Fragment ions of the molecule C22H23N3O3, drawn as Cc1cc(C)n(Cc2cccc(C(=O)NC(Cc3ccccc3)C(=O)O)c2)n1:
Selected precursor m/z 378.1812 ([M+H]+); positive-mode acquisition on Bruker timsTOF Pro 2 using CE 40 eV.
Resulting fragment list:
(118.042; 0.11)
(119.049; 0.08) <C8H7O+>
(134.061; 0.16) <C8H8NO+>
(166.078; 0.09)
(170.085; 0.06) <C11H10N2+>
(181.102; 0.21)
(185.108; 0.50) <C12H13N2+>
(191.086; 0.06)
(209.097; 0.25) <C15H13O+>
(213.103; 1.00) <C13H13N2O+>
(236.108; 0.24) <C16H14NO+>
CCS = 195.3
